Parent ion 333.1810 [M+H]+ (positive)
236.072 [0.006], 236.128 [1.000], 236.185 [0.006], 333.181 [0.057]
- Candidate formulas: C18H24N2O4 (+0.4 ppm), C11H21F5N6 (-3.2 ppm), C12H25N6O3P (+3.5 ppm), C19H20N6 (-3.7 ppm), C21H23F3 (-4.4 ppm); 19 CHNOPSFCl formulas within 5 ppm
- What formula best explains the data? C18H24N2O4
- Structure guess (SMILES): Cc1c(OCC(=O)NCc2ccco2)c(=O)ccn1CCC(C)C
- Which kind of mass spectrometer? Orbitrap ID-X
- Energy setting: NCE 15%
